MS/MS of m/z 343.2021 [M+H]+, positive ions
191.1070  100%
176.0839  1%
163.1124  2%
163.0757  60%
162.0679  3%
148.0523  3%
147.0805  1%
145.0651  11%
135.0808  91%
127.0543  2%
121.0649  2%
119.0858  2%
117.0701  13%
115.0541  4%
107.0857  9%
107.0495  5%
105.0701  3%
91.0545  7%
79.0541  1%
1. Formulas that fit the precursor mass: C13H26N8OS (-0.6 ppm), C20H26N2O3 (+1.4 ppm), C10H24F2N8O3 (+2.6 ppm), C12H27FN4O6 (+9.8 ppm), C17H27F5O (-9.9 ppm); 39 CHNOPSFCl formulas within 10 ppm
2. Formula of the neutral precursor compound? C20H26N2O3
3. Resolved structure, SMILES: CCOc1cc(CNCc2noc3c2CCCC3)c2c(c1)CC(C)O2
4. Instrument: Bruker timsTOF Pro 2
5. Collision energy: 40 eV
6. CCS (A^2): 191.6
